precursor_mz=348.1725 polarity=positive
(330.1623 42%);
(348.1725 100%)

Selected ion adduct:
[M+H]+
Molecular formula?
C18H22FN3O3
What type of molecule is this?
Quinolines and derivatives / Quinoline carboxylic acids
SMILES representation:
c12cc(NC3CCCCC3)c(F)c(N)c1c(=O)c(C(=O)O)cn2CC
Instrument:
Orbitrap ID-X
Collision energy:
NCE 20%
